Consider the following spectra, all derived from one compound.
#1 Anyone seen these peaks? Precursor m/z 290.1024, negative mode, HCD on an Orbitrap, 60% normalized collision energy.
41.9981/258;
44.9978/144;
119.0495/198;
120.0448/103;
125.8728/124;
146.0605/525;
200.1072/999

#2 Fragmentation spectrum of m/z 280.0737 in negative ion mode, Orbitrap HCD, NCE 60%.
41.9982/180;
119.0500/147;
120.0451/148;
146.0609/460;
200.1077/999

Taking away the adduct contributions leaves 245.1042 from 290.1024 as [M+HCOO]-; 245.1043 from 280.0737 as [M+Cl]-.
Elemental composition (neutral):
C14H15NO3
Key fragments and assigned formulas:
from the [M+Cl]- precursor, 200.1077 C13H14NO-; 146.0609 C9H8NO-; 120.0451 C7H6NO-; 41.9982 CNO-
Top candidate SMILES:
O=C(O)c1cccc(C(=O)NC2CC=CCC2)c1
